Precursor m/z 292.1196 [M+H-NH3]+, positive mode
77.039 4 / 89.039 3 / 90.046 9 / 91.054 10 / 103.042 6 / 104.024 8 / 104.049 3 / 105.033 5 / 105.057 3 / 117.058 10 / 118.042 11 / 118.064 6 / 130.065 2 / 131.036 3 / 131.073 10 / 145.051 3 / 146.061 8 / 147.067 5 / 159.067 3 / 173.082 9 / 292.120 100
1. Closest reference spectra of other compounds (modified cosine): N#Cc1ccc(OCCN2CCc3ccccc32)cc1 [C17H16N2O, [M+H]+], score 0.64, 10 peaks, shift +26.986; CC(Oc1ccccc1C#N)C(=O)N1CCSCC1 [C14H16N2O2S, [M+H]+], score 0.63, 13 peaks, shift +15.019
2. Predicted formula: C16H16N6O
3. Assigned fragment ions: 173.082 C9H9N4+; 131.073 C9H9N+; 118.042 C6H4N3+; 117.058 C8H7N+; 90.046 C7H6+
4. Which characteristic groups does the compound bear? amide, aniline nitrogen, nitrile, benzene ring, piperazine
5. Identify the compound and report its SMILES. N#Cc1nccnc1N1CCN(c2ccc(C(N)=O)cc2)CC1
6. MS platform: Bruker timsTOF Pro 2
7. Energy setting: stepped 20/40/60 eV
8. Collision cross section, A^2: 168.3
